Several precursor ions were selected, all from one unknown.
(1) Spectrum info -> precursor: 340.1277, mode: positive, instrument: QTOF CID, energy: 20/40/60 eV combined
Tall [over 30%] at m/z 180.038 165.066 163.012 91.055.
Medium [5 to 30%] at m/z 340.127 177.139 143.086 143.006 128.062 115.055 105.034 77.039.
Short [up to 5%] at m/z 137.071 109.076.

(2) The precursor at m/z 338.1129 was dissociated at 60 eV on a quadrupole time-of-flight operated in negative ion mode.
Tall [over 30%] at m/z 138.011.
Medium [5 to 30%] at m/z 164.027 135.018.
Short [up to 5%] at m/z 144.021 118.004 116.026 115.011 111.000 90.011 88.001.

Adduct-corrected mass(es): 339.1204 from 340.1277 as [M+H]+, 339.1202 from 338.1129 as [M-H]-.
State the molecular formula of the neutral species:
C16H16F3N3O2
Top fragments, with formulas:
from the [M-H]- precursor, 164.027 C7H3FN3O-; 138.011 C5HFN3O-; 135.018 C4H2F3N2-
Structure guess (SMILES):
O=C(NC1CC(CO)(c2ccccc2)C1)c1nc[nH]c1C(F)(F)F
